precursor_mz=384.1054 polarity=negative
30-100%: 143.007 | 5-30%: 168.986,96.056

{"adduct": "[M+Cl]-", "candidate_formulas": "C10H23Cl2F2N7 (0.0 ppm), C19H19N5S (-0.3 ppm), C18H21ClFN3O (+0.8 ppm), C14H22F2N3O3P (-2.0 ppm), C16H25F2NOS2 (+4.1 ppm); 30 CHNOPSFCl formulas within 5 ppm", "formula": "C18H21ClFN3O", "fragments": "168.986 C8H3ClFO-; 143.007 C7H5ClF-; 96.056 C4H6N3-", "smiles": "Cc1cc(NC(=O)Cc2ccc(F)c(Cl)c2)n(C2CCCCC2)n1", "instrument": "Orbitrap ID-X", "collision_energy": "NCE 60%"}
